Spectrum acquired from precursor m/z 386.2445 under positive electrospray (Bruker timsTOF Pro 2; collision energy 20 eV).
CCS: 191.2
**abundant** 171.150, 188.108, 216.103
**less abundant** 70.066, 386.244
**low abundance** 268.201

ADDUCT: [M+H]+
CANDIDATE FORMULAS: C17H34F3N3OS (-0.6 ppm), C22H31N3O3 (+1.8 ppm), C12H29F2N9O3 (+2.8 ppm), C17H37F2N3S2 (-6.4 ppm), C18H27N9O (+8.7 ppm); 45 CHNOPSFCl formulas within 10 ppm
FORMULA: C22H31N3O3
PRECURSOR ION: C22H32N3O3+
FRAGMENTS: 216.103 C13H14NO2+, 188.108 C12H14NO+, 171.150 C9H19N2O+
GROUPS: amide; benzene ring; piperidine; pyrrolidine
SMILES: c1ccc(CC(=O)N2CCCC2C(=O)N2CCCC(C(=O)NCCC)C2)cc1
